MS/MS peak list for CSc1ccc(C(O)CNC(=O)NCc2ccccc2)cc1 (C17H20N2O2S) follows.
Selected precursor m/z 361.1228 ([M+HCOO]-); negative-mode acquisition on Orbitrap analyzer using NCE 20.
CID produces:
ions = {44.998: 999, 149.071: 43, 165.037: 60, 208.043: 90, 315.117: 151}
